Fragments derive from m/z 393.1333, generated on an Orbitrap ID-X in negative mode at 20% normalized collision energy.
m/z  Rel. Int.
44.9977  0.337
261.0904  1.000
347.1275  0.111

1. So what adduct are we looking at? [M+HCOO]-
2. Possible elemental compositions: C13H26ClFO7 (0.0 ppm), C17H21ClN4O2 (-0.6 ppm), C15H22F6S (+1.3 ppm), C20H19F3O2 (+4.0 ppm); 39 CHNOPSFCl formulas within 5 ppm
3. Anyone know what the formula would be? C17H21ClN4O2
4. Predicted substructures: amide, benzene ring, aryl chloride
5. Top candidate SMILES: Cc1ccc(NCCNC(=O)C(C)(C)Oc2ccc(Cl)cc2)nn1
